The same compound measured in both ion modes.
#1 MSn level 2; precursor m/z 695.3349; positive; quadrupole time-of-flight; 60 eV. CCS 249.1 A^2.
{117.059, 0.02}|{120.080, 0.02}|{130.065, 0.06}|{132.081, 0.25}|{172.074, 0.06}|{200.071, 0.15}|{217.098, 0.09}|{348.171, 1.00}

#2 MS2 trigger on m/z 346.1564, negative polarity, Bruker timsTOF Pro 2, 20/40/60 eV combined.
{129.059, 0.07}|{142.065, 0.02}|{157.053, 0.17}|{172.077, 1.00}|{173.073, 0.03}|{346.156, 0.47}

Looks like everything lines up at 347.1638 from 695.3349 as [2M+H]+, 347.1637 from 346.1564 as [M-H]- neutral.
What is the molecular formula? C21H21N3O2. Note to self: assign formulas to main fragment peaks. from the [M-H]- precursor, 173.073 C10H9N2O-; 172.077 C11H10NO-; 157.053 C10H7NO-; 129.059 C9H7N-. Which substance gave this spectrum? 1,3-dimethyl-2-oxo-N-{[(1R,2R)-2-(pyridin-3-yl)cyclopropyl]methyl}-1,2-dihydroquinoline-4-carboxamide. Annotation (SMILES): Cc1c(C(=O)NCC2CC2c2cccnc2)c2ccccc2n(C)c1=O.
